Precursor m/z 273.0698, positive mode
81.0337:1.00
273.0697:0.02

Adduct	[M+H]+
Candidate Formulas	C7H12N8S2 (-0.4 ppm), C14H12N2O2S (+2.1 ppm), C19H9FO (-4.5 ppm), C7H15ClFN4O2P (+7.4 ppm), C8H12ClF3N4O (-9.7 ppm); 39 CHNOPSFCl formulas within 10 ppm
Formula	C14H12N2O2S
Fragments	81.0337 C5H5O+
Smiles	CSc1nc2ccccc2c(=O)n1Cc1ccco1
Instrument	Bruker timsTOF Pro 2
Collision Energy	20 eV
Ccs	156.0
